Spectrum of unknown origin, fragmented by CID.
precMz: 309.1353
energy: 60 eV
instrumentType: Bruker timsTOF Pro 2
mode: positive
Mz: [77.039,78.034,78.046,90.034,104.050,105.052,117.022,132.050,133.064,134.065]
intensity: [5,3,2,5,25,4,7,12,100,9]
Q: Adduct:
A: [M+H]+
Q: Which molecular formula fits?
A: C17H16N4O2
Q: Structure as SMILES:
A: Cc1ccc2c(c1)OCCN2C(=O)c1ccc2c(c1)nnn2C
Q: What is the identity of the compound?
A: 7-methyl-4-(1-methyl-1H-1,2,3-benzotriazole-5-carbonyl)-3,4-dihydro-2H-1,4-benzoxazine
